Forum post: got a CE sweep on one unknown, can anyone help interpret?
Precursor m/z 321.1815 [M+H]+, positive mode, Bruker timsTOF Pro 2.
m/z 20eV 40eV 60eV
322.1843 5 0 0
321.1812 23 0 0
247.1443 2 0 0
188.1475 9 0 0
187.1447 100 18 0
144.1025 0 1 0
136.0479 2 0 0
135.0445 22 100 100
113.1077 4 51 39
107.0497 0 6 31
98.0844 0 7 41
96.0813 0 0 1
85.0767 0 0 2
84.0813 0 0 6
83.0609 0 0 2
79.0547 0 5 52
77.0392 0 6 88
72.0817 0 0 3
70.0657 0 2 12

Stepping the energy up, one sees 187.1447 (C9H19N2O2+) lose its lead to 135.0445 (C8H7O2+).
{"fragments": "187.1447 C9H19N2O2+; 135.0445 C8H7O2+; 113.1077 C6H13N2+; 107.0497 C7H7O+; 98.0844 C5H10N2+; 79.0547 C6H7+; 77.0392 C6H5+; 70.0657 C4H8N+", "formula": "C17H24N2O4", "smiles": "COC(=O)CCN1CCN(C(=O)c2cccc(C)c2O)C(C)C1"}
